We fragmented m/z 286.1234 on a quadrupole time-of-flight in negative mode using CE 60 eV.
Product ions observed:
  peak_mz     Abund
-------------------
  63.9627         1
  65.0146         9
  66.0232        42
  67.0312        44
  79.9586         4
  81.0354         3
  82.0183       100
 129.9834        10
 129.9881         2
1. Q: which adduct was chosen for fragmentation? [M-H]-
2. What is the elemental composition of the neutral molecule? C12H21N3O3S
3. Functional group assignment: alcohol, sulfonamide, imidazole
4. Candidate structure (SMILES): O=S(=O)(NCC1(CCO)CCCCC1)c1c[nH]cn1
